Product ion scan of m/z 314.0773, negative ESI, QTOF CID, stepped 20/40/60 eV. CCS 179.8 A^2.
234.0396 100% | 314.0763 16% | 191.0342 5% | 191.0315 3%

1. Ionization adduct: [M-H]-
2. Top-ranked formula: C16H14FN3OS
3. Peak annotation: 234.0396 C12H9FNOS-; 191.0342 C11H8FS-
4. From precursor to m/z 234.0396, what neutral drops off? C4H4N2
5. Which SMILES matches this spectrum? Cc1sc(C(=O)NCc2ncc[nH]2)cc1-c1ccc(F)cc1
